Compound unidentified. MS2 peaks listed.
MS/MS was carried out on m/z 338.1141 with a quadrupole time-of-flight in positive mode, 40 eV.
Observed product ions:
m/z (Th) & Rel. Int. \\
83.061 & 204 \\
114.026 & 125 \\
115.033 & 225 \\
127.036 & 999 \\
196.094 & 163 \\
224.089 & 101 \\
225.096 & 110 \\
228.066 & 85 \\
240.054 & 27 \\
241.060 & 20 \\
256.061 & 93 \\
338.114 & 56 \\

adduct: [M+H]+
neutral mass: 337.1060
precursor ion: C16H18F2N3OS+
fragments: 196.094 C11H12F2N+; 127.036 C7H5F2+; 83.061 C4H7N2+
formula: C16H17F2N3OS
rdbe: 9
groups: lactam, thioether, benzene ring, imidazole, aryl fluoride
smiles: c1cc(CN2CCCC(Sc3nccn3C)C2=O)c(F)cc1F
